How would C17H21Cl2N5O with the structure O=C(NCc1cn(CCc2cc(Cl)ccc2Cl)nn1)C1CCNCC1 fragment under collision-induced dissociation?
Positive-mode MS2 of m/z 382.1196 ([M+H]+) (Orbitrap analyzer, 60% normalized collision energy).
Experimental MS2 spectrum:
158.9762 100 C7H5Cl2+
84.0807 98 C5H10N+
112.0756 71 C6H10NO+
170.9763 32 C8H5Cl2+
56.0494 28 C3H6N+
94.0650 23 C6H8N+
172.9920 18 C8H7Cl2+
137.0152 15 C8H6Cl+
